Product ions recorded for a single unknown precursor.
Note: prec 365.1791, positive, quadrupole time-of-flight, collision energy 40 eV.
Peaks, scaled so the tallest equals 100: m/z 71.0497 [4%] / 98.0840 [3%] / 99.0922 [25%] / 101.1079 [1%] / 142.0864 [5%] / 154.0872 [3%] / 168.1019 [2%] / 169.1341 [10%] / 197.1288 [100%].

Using [M+H]+, the arithmetic 365.1791 - 1.0073 gives 364.1718 Da for M.
65 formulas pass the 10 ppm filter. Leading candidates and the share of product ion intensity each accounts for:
C13H20N10O3 -0.4 ppm, 100%
C18H22F2N4O2 +2.0 ppm, 100%
C12H24N6O7 +3.2 ppm, 100%
No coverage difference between C18H22F2N4O2 and C13H20N10O3 was observed; formula = C18H22F2N4O2 (+2.0 ppm, RDBE 9).
Proposed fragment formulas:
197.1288 C10H17N2O2+, loss of C8H6F2N2
169.1341 C9H17N2O+, loss of C9H6F2N2O
142.0864 C7H12NO2+, loss of C11H11F2N3
99.0922 C5H11N2+, loss of C13H12F2N2O2
71.0497 C4H7O+, loss of C14H16F2N4O
Interpreted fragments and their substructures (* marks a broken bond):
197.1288 *CN1CCN(C(=O)C2CCCO2)CC1
99.0922 *CN1CCN(*)CC1
71.0497 *C1CCCO1
Our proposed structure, O=C(C1CCCO1)N1CCN(Cc2nc3ccccc3n2C(F)F)CC1, matches the formula C18H22F2N4O2.
Mirror-image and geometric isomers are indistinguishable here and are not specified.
